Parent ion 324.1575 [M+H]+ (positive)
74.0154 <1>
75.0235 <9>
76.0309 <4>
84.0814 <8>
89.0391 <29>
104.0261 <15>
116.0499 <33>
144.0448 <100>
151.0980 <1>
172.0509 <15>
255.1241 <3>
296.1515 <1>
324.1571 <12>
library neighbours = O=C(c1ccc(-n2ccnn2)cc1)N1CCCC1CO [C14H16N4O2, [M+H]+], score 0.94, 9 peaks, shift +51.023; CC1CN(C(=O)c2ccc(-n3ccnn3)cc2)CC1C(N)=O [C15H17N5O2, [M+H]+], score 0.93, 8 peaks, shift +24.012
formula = C16H17N7O
fragments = 172.0509 C9H6N3O+, 144.0448 C9H6NO+, 116.0499 C8H6N+, 104.0261 C5H2N3+, 89.0391 C7H5+, 84.0814 C5H10N+, 76.0309 C6H4+, 75.0235 C6H3+
name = 1-[4-(1H-1,2,3-triazol-1-yl)benzoyl]-2-(4H-1,2,4-triazol-3-yl)piperidine
smiles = n1nc[nH]c1C1CCCCN1C(=O)c1ccc(-n2ccnn2)cc1
instrument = Bruker timsTOF Pro 2
collision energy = 20/40/60 eV combined
ccs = 180.5
